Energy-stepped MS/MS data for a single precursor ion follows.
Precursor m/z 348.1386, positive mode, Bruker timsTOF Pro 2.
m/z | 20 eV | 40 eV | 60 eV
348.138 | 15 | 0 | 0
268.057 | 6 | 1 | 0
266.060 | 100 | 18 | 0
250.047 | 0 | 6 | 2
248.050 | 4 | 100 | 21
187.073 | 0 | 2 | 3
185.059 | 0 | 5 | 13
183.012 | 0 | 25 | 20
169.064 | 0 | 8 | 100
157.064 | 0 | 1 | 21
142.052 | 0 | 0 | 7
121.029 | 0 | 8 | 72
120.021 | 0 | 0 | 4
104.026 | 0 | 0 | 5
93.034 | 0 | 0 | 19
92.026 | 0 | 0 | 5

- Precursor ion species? [M+H]+
- MS2 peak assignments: 266.060 C11H12N3O3S+; 248.050 C11H10N3O2S+; 183.012 C8H7O3S+
- Chemical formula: C17H21N3O3S
- Canonical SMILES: c1cc(NC(=O)c2ccc(S(C)(=O)=O)cc2)n(C2CCCCC2)n1
